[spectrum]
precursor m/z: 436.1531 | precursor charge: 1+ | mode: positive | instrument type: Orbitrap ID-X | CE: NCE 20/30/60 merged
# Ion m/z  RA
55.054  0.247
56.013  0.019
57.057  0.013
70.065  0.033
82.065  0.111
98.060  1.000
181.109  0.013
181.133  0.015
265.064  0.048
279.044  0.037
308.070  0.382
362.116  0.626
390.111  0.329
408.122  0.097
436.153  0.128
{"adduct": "[M+H]+", "neutral_losses": "C3H6O2 (C3H6O2 (methyl acetate or propionic acid)) to 362.116", "diagnostic_ions": "70.065 = pyrrolinium (proline/pyrrolidine immonium)", "formula": "C20H25N3O6S", "rdbe": "10", "groups": "ester; amide; sulfonamide; benzene ring; piperidine; pyrrolidine", "smiles": "CCOC(=O)C1CCN(S(=O)(=O)c2ccc3onc(C(=O)N4CCCC4)c3c2)CC1", "name": "ETHYL 1-{[3-(PYRROLIDINE-1-CARBONYL)-1,2-BENZOXAZOL-5-YL]SULFONYL}PIPERIDINE-4-CARBOXYLATE"}
